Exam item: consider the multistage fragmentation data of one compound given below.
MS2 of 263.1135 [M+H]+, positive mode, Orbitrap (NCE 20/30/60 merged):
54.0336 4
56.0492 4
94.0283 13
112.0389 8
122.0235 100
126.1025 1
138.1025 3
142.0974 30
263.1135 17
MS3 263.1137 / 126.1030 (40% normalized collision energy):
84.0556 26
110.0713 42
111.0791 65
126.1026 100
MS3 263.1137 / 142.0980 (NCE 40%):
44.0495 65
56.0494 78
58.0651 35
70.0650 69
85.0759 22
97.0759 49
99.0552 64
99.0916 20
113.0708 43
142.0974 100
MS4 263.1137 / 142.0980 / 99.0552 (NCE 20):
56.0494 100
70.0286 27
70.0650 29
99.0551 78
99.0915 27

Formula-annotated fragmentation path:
C12H15N4O3+, minus C6H3NO3 gives C6H12N3+
C12H15N4O3+, minus C6H3NO2 gives C6H12N3O+, minus C2H5N gives C4H7N2O+
formula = C12H14N4O3
smiles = O=C(c1ccc(=O)[nH]c1)N1CCN2C(=O)NCC2C1
